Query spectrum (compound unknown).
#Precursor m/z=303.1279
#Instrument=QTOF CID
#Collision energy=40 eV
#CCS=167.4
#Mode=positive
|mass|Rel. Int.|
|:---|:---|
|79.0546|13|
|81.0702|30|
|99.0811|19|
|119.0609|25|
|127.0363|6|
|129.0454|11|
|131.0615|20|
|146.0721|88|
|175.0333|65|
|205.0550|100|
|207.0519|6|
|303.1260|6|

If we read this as [M+H]+, the neutral should be 303.1279 - 1.0073 = 302.1206 Da.
Mass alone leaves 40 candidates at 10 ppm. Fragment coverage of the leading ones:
C15H18N4OS +1.6 ppm, 97%
C12H16F2N4O3 +5.2 ppm, 95%
C17H19ClN2O +6.7 ppm, 97%
C16H19N2O2P +7.3 ppm, 97%
The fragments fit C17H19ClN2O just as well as C15H18N4OS, but the true formula is C15H18N4OS (+1.6 ppm, RDBE 9).
Proposed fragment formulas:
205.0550 C9H9N4S+, loss of C6H10O
99.0811 C6H11O+, loss of C9H8N4S
81.0702 C6H9+, loss of C9H10N4OS
79.0546 C6H7+, loss of C9H12N4OS
Substructure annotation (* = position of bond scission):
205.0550 *Sc1nnc2n(C)c3ccccc3n12
99.0811 *CC1CCCCO1
The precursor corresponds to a C15H18N4OS species with structure c12ccccc1n(C)c1nnc(SCC3CCCCO3)n21.
